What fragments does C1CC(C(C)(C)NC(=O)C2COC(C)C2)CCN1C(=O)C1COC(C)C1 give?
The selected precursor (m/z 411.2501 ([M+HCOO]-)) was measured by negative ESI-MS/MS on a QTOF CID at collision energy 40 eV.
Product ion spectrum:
+++ (>30%): [236.166 [C14H22NO2-] 128.072 [C6H10NO2-] 196.134 [C11H18NO2-] 365.243 [C20H33N2O4-]]
++ (5-30%): [192.139 [C12H18NO-] 166.125 [C10H16NO-] 98.061 [C5H8NO-] 321.218 [C18H29N2O3-]]
+ (<5%): [152.107 [C9H14NO-] 99.045 [C5H7O2-]]
